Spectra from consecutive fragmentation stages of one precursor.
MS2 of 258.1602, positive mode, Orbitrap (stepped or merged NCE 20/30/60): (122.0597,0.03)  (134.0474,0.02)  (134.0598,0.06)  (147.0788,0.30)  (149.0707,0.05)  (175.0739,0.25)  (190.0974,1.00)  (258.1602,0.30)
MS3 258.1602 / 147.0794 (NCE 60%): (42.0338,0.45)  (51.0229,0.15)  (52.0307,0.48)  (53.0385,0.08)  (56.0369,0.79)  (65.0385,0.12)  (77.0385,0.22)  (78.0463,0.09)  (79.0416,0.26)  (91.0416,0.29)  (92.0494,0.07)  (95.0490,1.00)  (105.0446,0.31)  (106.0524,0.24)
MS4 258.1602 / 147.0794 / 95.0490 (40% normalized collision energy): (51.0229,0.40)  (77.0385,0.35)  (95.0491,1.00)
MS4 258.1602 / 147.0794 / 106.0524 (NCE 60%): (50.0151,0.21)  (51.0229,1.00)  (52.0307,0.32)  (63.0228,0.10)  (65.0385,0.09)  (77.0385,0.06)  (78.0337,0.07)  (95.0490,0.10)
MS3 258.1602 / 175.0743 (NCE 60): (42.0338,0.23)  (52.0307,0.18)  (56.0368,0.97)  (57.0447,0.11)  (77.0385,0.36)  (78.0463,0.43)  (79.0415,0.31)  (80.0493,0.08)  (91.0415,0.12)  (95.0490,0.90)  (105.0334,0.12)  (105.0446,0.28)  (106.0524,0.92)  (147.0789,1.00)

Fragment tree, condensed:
C15H20N3O+, minus C7H11O gives C8H9N3+, minus C2H3N gives C6H6N2+
C15H20N3O+, minus C6H11 gives C9H9N3O+
adduct	[M+H]+
formula	C15H19N3O
smiles	COc1ccc(-c2nc(C)nn2C2CCCC2)cc1
